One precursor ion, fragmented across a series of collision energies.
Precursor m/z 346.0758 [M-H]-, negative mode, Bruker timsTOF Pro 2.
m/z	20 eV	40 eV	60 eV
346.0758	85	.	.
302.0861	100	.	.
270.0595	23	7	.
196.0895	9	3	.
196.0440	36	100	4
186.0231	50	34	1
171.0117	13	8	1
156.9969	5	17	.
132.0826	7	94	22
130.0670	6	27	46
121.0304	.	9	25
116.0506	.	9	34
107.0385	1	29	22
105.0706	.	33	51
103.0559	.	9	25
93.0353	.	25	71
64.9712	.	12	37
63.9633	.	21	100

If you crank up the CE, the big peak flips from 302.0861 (C16H16NO3S-) to 63.9633 (O2S-).
FRAGMENTS: 302.0861 C16H16NO3S-; 270.0595 C15H12NO2S-; 196.0440 C9H10NO2S-; 186.0231 C7H8NO3S-; 171.0117 C7H7O3S-; 156.9969 C6H5O3S-; 132.0826 C9H10N-; 130.0670 C9H8N-
FORMULA: C17H17NO5S
SMILES: COc1ccc(C(=O)O)cc1S(=O)(=O)NCC1Cc2ccccc21
